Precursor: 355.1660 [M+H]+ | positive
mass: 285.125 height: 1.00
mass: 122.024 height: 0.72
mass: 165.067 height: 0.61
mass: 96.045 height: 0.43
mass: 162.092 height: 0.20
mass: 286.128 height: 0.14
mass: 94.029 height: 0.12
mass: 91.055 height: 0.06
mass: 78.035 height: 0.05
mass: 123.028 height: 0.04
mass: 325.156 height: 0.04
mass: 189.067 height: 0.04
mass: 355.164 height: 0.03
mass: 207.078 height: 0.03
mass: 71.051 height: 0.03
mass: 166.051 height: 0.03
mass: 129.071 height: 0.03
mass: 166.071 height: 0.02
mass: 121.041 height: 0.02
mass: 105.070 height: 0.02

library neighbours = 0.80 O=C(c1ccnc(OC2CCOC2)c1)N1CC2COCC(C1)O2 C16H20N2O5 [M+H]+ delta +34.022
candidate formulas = C20H22N2O4 (+2.2 ppm), C10H20F6N6O (-4.4 ppm), C14H23N6O3P (+5.1 ppm); 63 CHNOPSFCl formulas within 10 ppm
formula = C20H22N2O4
smiles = C1OCCN(C(=O)c2ccnc(OC3CCOC3)c2)C1c1ccccc1
instrument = Bruker timsTOF Pro 2
collision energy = 40 eV
